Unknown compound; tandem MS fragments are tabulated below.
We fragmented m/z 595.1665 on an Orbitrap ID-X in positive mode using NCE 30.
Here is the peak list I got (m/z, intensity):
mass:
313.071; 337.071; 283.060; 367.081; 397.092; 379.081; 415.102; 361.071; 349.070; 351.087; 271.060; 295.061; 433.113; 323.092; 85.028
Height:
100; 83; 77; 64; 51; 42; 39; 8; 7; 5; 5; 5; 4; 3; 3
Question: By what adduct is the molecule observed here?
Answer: [M+H]+
Question: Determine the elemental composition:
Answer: C27H30O15
Question: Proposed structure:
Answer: O=c1cc(-c2ccc(O)cc2)oc2cc(OC3OC(CO)C(O)C(O)C3O)c(C3OC(CO)C(O)C(O)C3O)c(O)c12
Question: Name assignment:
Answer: Saponarin
Question: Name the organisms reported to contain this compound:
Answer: Plagiomnium cuspidatum, Hordeum vulgare, Bryonia dioica and others
